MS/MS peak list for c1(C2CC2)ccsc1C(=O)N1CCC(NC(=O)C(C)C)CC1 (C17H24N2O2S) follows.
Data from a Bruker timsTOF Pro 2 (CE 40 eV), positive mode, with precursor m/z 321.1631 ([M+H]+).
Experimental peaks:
intense	123.0271 151.0220
moderate	79.0544
faint	153.0190 77.0390
